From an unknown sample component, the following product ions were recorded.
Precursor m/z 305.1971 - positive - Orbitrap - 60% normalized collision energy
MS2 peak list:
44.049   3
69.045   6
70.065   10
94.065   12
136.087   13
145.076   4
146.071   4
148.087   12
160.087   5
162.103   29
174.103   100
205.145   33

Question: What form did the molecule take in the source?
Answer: [M+H]+
Question: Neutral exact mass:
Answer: 304.1899
Question: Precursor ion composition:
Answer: C16H25N4O2+
Question: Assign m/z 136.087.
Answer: C7H10N3+
Question: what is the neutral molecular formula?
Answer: C16H24N4O2
Question: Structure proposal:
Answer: CN(C(=O)OC(C)(C)C)C1CN(c2cc3c(nn2)CCC3)C1
